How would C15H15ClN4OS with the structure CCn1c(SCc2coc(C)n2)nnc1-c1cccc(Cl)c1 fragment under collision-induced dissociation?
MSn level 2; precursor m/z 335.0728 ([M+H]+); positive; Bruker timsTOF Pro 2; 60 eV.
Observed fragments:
68.0502   100 [C4H6N+]
84.0814   3
96.0448   10 [C5H6NO+]
110.9994   3 [C6H4Cl+]
137.0032   8
138.0106   23
153.0215   5
154.0298   9
212.0048   27 [C8H7ClN3S+]
